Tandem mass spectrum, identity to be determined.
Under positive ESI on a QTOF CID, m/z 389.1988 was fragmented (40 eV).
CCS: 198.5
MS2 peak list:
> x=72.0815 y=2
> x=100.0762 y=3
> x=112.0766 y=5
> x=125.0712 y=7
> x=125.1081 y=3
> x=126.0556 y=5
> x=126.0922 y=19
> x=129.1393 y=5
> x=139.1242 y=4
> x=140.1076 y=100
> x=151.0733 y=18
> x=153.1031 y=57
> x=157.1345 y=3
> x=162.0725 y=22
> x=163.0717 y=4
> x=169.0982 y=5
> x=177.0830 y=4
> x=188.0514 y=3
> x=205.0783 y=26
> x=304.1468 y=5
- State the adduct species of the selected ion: [M+H]+
- State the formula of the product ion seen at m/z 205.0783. C11H10FN2O+
- The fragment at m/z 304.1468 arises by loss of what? C4H7NO
- Elemental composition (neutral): C20H25FN4O3
- What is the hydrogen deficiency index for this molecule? 10
- Elucidated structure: CCN1CCN(C(=O)CCc2nc(-c3ccc(F)c(C)c3)no2)C(C)(C)C1=O
- Name: 1-ethyl-4-{3-[3-(4-fluoro-3-methylphenyl)-1,2,4-oxadiazol-5-yl]propanoyl}-3,3-dimethylpiperazin-2-one
